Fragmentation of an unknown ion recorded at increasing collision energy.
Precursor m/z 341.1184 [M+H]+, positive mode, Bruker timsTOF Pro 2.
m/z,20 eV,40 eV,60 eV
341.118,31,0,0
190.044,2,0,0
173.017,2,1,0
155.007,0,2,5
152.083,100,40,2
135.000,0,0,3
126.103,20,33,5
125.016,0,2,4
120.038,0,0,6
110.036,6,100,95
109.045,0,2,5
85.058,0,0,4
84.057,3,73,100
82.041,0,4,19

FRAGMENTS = 126.103 C6H12N3+, 84.057 C3H6N3+
FORMULA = C15H18ClFN4O2
SMILES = CCCn1nccc1NC(=O)NC(CO)c1ccc(Cl)c(F)c1
NAME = 1-[1-(4-chloro-3-fluorophenyl)-2-hydroxyethyl]-3-(1-propyl-1H-pyrazol-5-yl)urea
